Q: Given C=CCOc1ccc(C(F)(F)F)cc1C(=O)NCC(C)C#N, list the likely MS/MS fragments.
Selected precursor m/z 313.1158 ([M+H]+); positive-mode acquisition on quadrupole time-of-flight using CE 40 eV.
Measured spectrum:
108.0810 93% | 127.0363 12% | 133.0450 24% | 153.0512 16% | 155.0314 15% | 161.0216 17% | 173.0217 18% | 175.0372 49% | 183.0619 27% | 189.0163 100% | 201.0161 92% | 229.0473 60%
Collision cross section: 168.9
